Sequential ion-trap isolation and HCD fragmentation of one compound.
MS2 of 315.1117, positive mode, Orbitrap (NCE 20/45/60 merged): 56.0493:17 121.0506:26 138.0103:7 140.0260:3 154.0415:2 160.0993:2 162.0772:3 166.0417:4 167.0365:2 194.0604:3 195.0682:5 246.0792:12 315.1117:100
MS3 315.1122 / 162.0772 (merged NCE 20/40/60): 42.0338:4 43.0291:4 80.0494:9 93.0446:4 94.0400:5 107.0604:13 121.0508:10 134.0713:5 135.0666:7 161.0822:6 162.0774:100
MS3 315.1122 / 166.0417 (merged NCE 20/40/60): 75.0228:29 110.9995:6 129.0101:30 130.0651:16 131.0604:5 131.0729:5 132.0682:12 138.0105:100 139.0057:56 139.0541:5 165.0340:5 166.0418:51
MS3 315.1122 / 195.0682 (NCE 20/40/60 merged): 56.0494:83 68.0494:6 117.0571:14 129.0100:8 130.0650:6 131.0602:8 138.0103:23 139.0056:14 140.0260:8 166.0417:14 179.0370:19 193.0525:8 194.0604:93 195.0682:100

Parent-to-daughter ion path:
C15H16ClN6+, minus C8H8ClN gives C7H8N5+
C15H16ClN6+, minus C6H7N5 gives C9H9ClN+
C15H16ClN6+, minus C5H4N4 gives C10H12ClN2+
Adduct: [M+H]+
Formula: C15H15ClN6
Smiles: Clc1ccc(N2CCN(c3ccc4nncn4n3)CC2)cc1
